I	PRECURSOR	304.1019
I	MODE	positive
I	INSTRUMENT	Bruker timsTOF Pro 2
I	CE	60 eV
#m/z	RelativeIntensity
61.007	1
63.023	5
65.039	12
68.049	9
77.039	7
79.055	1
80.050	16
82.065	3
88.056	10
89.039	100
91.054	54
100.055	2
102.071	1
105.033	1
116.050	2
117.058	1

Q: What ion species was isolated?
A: [M+H]+
Q: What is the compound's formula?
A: C13H18FNO4S
Q: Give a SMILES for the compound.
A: COCc1cccc(S(=O)(=O)N2CC(F)CC2CO)c1
